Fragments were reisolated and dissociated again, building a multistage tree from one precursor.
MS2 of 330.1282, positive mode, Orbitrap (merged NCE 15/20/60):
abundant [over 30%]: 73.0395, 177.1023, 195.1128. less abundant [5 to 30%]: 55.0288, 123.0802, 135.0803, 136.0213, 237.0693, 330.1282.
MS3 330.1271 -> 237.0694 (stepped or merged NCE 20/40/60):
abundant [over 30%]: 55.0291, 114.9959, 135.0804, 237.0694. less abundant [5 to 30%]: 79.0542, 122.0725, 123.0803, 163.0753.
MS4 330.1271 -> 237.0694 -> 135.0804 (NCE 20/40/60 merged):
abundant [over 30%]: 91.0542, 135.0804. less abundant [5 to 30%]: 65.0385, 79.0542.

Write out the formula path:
C17H20N3O2S+ -(C6H7N)-> C11H13N2O2S+ -(C2H2N2OS)-> C9H11O+
Adduct: [M+H]+
Formula: C17H19N3O2S
Smiles: Cc1ccc(C)c(OCC(=O)NNC(=S)Nc2ccccc2)c1
